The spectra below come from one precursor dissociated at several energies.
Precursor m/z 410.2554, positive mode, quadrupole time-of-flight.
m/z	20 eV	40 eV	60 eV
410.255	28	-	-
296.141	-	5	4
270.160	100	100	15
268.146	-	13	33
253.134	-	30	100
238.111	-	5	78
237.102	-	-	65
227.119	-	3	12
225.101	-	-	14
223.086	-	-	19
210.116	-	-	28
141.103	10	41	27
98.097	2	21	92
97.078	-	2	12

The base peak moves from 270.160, C16H20N3O+, at the lowest energy to 253.134, C16H17N2O+, at the highest.
{"adduct": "[M+H]+", "fragments": "270.160 C16H20N3O+; 268.146 C16H18N3O+; 253.134 C16H17N2O+; 237.102 C15H13N2O+; 227.119 C14H15N2O+; 223.086 C14H11N2O+; 210.116 C14H14N2+; 141.103 C7H13N2O+", "formula": "C23H31N5O2", "smiles": "COc1ccccc1-c1ccnc(C2CCN(C(=O)NC3CCCCNC3)CC2)n1"}
